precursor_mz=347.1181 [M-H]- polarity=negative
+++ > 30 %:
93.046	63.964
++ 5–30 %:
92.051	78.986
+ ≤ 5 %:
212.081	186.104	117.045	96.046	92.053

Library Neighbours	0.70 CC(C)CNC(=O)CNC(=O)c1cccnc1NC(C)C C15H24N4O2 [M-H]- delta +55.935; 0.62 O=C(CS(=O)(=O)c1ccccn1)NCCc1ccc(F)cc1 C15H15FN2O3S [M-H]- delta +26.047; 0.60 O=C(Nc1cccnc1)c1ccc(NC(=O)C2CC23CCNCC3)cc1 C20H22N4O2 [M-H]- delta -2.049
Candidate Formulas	C16H20N4O3S (-0.7 ppm), C10H19F3N4O6 (-0.8 ppm), C16H26ClO4P (-1.0 ppm), C11H23F2N2O6P (-2.3 ppm), C10H20ClF3N6O2 (-9.9 ppm); 87 CHNOPSFCl formulas within 10 ppm
Formula	C16H20N4O3S
Smiles	CC(C)c1c(C(=O)NC2CCS(=O)(=O)C2)cnn1-c1ccccn1
Instrument	Bruker timsTOF Pro 2
Collision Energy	60 eV
Ccs	187.8
